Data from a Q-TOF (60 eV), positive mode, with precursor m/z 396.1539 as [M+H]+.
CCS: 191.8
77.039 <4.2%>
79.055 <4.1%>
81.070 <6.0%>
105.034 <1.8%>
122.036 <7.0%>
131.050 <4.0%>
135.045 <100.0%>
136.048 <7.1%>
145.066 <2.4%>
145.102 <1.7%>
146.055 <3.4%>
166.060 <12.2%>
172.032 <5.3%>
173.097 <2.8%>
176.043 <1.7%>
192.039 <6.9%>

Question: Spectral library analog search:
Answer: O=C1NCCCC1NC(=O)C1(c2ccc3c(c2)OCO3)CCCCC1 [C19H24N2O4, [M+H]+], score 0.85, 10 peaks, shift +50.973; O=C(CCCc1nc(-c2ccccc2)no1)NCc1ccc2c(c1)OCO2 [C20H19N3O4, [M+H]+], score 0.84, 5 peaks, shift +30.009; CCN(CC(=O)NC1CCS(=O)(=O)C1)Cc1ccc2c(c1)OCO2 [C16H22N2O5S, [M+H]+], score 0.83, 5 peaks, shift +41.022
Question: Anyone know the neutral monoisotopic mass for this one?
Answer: 395.1457
Question: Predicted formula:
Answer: C19H20F3N3O3
Question: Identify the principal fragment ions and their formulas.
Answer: 192.039 C6H5F3N3O+, 166.060 C5H7F3N3+, 135.045 C8H7O2+, 81.070 C6H9+, 77.039 C6H5+
Question: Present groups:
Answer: amide; benzene ring; pyrazole; trifluoromethyl
Question: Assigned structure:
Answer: O=C(Nc1ccn(CC(F)(F)F)n1)C1(c2ccc3c(c2)OCO3)CCCCC1
